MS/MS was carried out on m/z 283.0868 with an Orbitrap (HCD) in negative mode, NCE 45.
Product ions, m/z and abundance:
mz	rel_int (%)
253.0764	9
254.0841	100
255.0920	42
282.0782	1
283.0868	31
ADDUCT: [M-H]-
CANDIDATE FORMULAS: C11H16N4O3S (-0.8 ppm), C12H22Cl2O3 (-1.8 ppm), C8H14F2N4O5 (+3.0 ppm), C19H12N2O (-3.1 ppm); 17 CHNOPSFCl formulas within 5 ppm
FORMULA: C19H12N2O
PRECURSOR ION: C19H11N2O-
FRAGMENTS: 255.0920 C18H11N2-; 254.0841 C18H10N2-; 253.0764 C18H9N2-
NEUTRAL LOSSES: CO (carbon monoxide) to 255.0920, CH2O (formaldehyde) to 253.0764
CLASS: Carbazoles
SMILES: O=Cc1c2[nH]c3ccccc3c2cc2[nH]c3ccccc3c12
NAME: FICZ
